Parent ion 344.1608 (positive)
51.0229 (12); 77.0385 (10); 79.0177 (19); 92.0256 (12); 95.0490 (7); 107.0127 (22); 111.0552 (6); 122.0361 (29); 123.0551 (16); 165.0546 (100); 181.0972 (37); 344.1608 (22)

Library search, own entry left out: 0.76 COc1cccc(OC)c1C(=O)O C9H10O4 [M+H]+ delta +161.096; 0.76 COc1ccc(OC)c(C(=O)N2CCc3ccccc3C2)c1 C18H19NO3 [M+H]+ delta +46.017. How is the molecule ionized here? [M+H]+. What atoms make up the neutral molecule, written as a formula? C18H21N3O4. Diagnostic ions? 77.0385 = phenyl. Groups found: amide; methoxy; benzene ring. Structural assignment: COc1ccc(C(=O)N2CC(Cn3nc(C)ccc3=O)C2)c(OC)c1. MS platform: Orbitrap ID-X, MSn scans merged into one pseudo-MS2. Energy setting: NCE 20/30/40/60 merged.
